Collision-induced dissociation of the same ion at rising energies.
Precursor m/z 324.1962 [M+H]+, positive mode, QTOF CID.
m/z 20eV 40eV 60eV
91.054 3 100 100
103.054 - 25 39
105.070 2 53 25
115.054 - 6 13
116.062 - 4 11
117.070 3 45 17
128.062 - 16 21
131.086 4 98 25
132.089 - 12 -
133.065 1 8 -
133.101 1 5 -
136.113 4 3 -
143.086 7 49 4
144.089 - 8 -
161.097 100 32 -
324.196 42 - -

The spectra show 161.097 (C11H13O+) as the strongest signal at low energy, with 91.054 (C7H7+) taking its place at high energy.
1. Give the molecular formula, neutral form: C21H25NO2
2. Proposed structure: C1COCCC1(C(=O)NCCCc1ccccc1)c1ccccc1
